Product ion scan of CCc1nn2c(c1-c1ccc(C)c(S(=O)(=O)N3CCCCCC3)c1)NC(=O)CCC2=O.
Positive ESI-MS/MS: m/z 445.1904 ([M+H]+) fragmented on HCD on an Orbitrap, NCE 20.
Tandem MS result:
98.0959;19|282.1236;5|345.1379;2|445.1900;100
